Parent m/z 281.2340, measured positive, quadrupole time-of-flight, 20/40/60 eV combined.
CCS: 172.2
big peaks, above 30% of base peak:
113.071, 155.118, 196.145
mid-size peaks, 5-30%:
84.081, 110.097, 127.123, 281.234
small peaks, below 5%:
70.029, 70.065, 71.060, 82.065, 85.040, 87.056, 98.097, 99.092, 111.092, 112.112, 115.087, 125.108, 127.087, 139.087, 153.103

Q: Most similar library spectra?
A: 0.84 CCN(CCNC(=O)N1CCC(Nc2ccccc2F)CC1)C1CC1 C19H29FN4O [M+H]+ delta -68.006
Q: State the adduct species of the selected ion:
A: [M+H]+
Q: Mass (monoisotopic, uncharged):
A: 280.2263
Q: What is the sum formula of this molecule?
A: C15H28N4O
Q: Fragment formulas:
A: 196.145 C10H18N3O+; 155.118 C8H15N2O+; 113.071 C5H9N2O+
Q: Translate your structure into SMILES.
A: CCN(CCNC(=O)N1CCN(C2CC2)CC1)C1CC1
